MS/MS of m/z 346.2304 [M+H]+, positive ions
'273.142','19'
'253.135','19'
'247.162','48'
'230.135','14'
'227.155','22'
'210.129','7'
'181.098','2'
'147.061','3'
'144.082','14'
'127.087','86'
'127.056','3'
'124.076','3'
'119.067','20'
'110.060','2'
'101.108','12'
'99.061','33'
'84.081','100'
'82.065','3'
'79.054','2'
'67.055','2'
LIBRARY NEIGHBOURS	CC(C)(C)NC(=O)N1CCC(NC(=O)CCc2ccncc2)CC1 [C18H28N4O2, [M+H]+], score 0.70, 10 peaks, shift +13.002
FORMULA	C17H29F2N3O2
PRECURSOR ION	C17H30F2N3O2+
FRAGMENTS	273.142 C13H19F2N2O2+, 253.135 C13H18FN2O2+, 247.162 C12H21F2N2O+, 227.155 C12H20FN2O+, 127.087 C6H11N2O+, 119.067 C6H9F2+, 99.061 C6H8F+, 84.081 C5H10N+
DIAGNOSTIC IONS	84.081 = tetrahydropyridinium (piperidine type)
RDBE	4
GROUPS	amide, urea, piperidine
SMILES	CC(C)(C)NC(=O)N1CCC(NC(=O)C2CCC(F)(F)CC2)CC1
INSTRUMENT	Bruker timsTOF Pro 2
COLLISION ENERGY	40 eV
CCS	186.0
